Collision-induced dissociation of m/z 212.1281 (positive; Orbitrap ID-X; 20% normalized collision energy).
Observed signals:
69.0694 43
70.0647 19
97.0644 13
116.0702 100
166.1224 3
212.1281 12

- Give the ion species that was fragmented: [M+H]+
- Candidate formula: C11H17NO3
- Hallmark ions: 70.0647 = pyrrolinium (proline/pyrrolidine immonium)
- Can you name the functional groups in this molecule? carboxylic acid, amide, pyrrolidine
- Structural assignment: O=C(O)C1CCCN1C(=O)C1CCCC1
